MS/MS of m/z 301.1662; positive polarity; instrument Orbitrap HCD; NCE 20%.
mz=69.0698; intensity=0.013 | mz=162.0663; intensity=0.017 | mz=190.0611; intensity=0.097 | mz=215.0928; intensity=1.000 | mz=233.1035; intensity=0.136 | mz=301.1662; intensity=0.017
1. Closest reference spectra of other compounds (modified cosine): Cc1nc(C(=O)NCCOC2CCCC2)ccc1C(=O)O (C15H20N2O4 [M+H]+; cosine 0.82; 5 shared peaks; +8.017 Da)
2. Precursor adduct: [M+H]+
3. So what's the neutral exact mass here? 300.1586
4. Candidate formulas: C16H20N4O2 (+1.0 ppm), C16H28OS2 (+2.6 ppm), C13H24ClF3N2 (+3.0 ppm), C8H24N6O4S (+3.2 ppm); 12 CHNOPSFCl formulas within 5 ppm
5. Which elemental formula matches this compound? C16H20N4O2
6. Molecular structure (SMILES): CCC1(C)COCCN1C(=O)c1cc(-n2cccn2)ccn1
